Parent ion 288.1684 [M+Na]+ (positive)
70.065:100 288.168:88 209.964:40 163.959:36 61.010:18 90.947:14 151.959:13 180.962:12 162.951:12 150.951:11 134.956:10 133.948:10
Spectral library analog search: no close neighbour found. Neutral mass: 265.1790. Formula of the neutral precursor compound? C14H23N3O2. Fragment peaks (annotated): 70.065 C4H8N+. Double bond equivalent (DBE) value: 5. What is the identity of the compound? 2-(5-METHYL-1,2-OXAZOL-3-YL)-N-(3-METHYLBUTYL)PYRROLIDINE-1-CARBOXAMIDE. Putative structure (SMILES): C1CCC(c2cc(C)on2)N1C(=O)NCCC(C)C. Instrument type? Orbitrap ID-X. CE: merged NCE 20/30/60.
